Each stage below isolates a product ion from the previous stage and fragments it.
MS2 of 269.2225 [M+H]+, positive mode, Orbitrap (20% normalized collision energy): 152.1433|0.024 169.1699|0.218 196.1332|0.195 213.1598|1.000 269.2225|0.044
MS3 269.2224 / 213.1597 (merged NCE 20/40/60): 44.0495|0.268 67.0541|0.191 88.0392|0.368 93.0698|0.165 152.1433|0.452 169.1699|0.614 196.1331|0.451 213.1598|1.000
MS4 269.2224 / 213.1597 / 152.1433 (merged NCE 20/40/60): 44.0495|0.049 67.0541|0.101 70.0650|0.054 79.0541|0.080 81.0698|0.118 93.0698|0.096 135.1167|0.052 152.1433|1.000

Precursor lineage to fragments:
C15H29N2O2+, minus C4H8 gives C11H21N2O2+, minus CH3NO2 gives C10H18N+
1. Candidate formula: C15H28N2O2
2. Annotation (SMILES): CC(C)(C)OC(=O)N1CCCC2(CCCC(N)C2)C1
